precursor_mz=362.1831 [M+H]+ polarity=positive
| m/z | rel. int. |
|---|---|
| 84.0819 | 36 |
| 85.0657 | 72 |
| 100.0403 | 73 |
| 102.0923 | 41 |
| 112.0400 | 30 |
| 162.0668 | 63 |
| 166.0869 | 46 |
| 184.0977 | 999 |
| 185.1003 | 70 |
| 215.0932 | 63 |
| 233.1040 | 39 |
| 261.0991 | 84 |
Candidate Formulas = C14H30ClF2N3OS (-2.2 ppm), C17H23N5O4 (+2.3 ppm), C15H28FN5S2 (-3.3 ppm); 52 CHNOPSFCl formulas within 10 ppm
Formula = C17H23N5O4
Smiles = Cn1c(=O)n(C)c2nc(NC(=O)CCC(=O)N3CCCC3CO)ccc21
Instrument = Bruker timsTOF Pro 2
Collision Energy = 20/40/60 eV combined
Ccs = 190.2
